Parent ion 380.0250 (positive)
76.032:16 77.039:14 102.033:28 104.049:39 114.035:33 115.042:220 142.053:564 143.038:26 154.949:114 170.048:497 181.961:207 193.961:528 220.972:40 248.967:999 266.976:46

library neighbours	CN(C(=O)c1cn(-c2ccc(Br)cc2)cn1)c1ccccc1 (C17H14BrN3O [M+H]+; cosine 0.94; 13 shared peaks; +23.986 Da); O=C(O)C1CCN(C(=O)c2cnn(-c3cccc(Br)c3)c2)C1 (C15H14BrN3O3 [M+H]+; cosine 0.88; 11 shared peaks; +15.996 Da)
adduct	[M+H]+
neutral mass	379.0168
formula	C15H14BrN3O4
precursor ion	C15H15BrN3O4+
rdbe	10
smiles	O=C(O)C1CN(C(=O)c2cn(-c3ccc(Br)cc3)cn2)CCO1
instrument	Bruker timsTOF Pro 2
collision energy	60 eV
ccs	181.1
